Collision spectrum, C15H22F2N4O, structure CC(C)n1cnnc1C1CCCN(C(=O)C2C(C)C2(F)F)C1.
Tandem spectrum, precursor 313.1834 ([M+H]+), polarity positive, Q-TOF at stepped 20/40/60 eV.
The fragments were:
strong (>30%): 313.1839 [C15H23F2N4O+] 153.1143 271.1370 [C12H17F2N4O+] 124.0876
medium (5-30%): 136.0876 203.1297 [C11H15N4+] 71.0297 [C4H4F+] 119.0310 [C5H5F2O+] 99.0247 [C5H4FO+] 251.1309 [C12H16FN4O+]
weak (<5%): 151.0984 [C7H11N4+] 223.1357 [C11H16FN4+] 221.1404 [C11H17N4O+] 96.0560 [C4H6N3+] 122.0717 [C6H8N3+] 82.0403 [C3H4N3+]
